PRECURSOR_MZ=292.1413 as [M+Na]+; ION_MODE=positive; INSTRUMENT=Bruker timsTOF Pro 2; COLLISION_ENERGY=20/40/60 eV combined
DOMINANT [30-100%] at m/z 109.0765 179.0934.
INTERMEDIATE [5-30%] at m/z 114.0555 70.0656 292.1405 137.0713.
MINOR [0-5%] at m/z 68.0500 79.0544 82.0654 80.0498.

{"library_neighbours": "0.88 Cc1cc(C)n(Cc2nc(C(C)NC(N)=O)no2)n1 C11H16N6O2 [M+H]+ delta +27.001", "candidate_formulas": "C16H19N3O (-2.7 ppm), C9H24N3O4P (+6.1 ppm), C13H20FN3O2 (-7.0 ppm); 11 CHNOPSFCl formulas within 10 ppm", "formula": "C16H19N3O", "precursor_ion": "C16H19N3NaO+", "fragments": "109.0765 C6H9N2+; 79.0544 C6H7+; 70.0656 C4H8N+; 68.0500 C4H6N+", "smiles": "Oc1ccccc1N1CCN(Cc2cccnc2)CC1"}
